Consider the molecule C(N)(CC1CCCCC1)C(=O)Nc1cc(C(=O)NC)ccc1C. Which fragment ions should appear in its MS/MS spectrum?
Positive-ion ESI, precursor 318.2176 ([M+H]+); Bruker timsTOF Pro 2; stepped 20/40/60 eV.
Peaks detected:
mass	I(rel) (%)	label
83.0856	16	C6H11+
93.0578	4	C6H7N+
108.0811	21	C7H10N+
109.1012	4	C8H13+
126.1281	100	C8H16N+
134.0598	3	C8H8NO+
165.1026	51	C9H13N2O+
287.1755	6	C17H23N2O2+
318.2171	5	C18H28N3O2+
